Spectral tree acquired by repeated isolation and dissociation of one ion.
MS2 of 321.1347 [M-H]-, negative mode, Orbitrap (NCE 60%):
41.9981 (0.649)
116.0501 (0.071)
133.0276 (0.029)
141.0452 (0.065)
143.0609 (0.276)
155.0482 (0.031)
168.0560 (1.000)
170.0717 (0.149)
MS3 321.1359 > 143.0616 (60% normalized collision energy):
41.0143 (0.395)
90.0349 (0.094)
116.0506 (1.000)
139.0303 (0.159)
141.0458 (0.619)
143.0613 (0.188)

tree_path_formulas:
C18H17N4O2- -(C9H10N2O2)-> C9H7N2-
Which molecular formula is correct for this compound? C18H18N4O2. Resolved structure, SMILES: c1(C2c3nc[nH]c3CCN2C(=O)c2cc(C)c(C)o2)cccnc1.
